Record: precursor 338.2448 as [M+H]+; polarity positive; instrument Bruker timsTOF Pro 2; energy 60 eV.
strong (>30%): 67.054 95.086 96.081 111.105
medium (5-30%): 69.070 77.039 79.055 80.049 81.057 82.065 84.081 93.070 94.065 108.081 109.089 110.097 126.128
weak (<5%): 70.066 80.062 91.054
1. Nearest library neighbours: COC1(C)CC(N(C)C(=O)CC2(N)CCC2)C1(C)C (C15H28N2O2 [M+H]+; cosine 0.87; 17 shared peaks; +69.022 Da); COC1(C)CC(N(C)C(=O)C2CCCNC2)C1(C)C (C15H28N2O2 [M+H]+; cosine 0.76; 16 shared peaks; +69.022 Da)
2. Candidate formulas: C15H32FN3O4 (-0.5 ppm), C17H36ClNO3 (-2.5 ppm), C18H31N3O3 (+2.9 ppm), C12H32N7O2P (+6.0 ppm), C18H34ClF2N (+8.1 ppm); 16 CHNOPSFCl formulas within 10 ppm
3. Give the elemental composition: C18H31N3O3
4. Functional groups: methoxy, urea
5. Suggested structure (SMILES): COC1(C)CC(N(C)C(=O)NC(C)Cc2c(C)noc2C)C1(C)C
